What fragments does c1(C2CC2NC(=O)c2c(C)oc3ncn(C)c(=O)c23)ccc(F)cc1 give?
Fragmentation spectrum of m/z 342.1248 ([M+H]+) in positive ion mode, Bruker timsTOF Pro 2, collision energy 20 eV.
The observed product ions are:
Ion m/z,Relative,assignment
191.0457,1.00,C9H7N2O3+
324.1145,0.38,C18H15FN3O2+
135.0608,0.13,C9H8F+
342.1248,0.13,C18H17FN3O3+
220.0719,0.07,C10H10N3O3+
190.0618,0.05,
209.0562,0.04,
208.0721,0.03,C9H10N3O3+
Collision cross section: 182.3
